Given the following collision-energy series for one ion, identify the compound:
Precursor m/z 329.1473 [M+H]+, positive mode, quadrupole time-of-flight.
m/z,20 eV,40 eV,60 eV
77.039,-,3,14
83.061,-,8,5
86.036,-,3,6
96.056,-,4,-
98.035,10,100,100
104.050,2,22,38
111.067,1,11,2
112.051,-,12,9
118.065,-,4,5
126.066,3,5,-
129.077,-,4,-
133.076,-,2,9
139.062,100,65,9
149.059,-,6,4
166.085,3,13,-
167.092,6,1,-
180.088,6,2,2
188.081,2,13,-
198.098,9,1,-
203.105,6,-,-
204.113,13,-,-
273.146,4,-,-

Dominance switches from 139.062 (C5H7N4O+) to 98.035 (C3H4N3O+) across the collision energy range.
- Which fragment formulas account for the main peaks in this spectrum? 139.062 C5H7N4O+, 112.051 C4H6N3O+, 111.067 C4H7N4+, 98.035 C3H4N3O+, 77.039 C6H5+
- Which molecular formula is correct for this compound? C14H16N8O2
- Proper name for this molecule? N-methyl-N-[(5-oxo-4,5-dihydro-1H-1,2,4-triazol-3-yl)methyl]-2-(5-phenyl-2H-1,2,3,4-tetrazol-2-yl)propanamide
- Molecular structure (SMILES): CC(C(=O)N(C)Cc1n[nH]c(=O)[nH]1)n1nnc(-c2ccccc2)n1
